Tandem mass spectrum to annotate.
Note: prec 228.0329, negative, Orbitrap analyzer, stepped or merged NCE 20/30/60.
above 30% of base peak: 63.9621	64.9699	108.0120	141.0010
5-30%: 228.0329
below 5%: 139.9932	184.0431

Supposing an [M-H]- ion, M works out to 228.0329 + 1.0073 = 229.0402 Da.
There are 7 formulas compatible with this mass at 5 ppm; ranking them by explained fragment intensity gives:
C9H11NO4S -3.1 ppm, 100%
C7H5F2N5O2 -4.2 ppm, 39%
C10H4FN5O +0.8 ppm, 0%
C12H8ClN3 -2.2 ppm, 0%
Only C9H11NO4S explains m/z 141.0010, assigning it to C6H5O2S-; C7H5F2N5O2 does not.
Formula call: C9H11NO4S | -3.1 ppm | RDBE 5
Candidate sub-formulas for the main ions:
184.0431 C8H10NO2S-, loss of carbon dioxide (CO2)
141.0010 C6H5O2S-, loss of C3H5NO2
108.0120 C2H6NO2S-, loss of C7H4O2
64.9699 HO2S-, loss of C9H9NO2
63.9621 O2S-, loss of C9H10NO2
Substructure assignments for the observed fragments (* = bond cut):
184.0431 *c1cccc(S(=O)(=O)N(C)C)c1
141.0010 *c1cccc(S(*)(=O)=O)c1
108.0120 *S(=O)(=O)N(C)C
What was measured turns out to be CN(C)S(=O)(=O)c1cccc(C(=O)O)c1, i.e. C9H11NO4S.
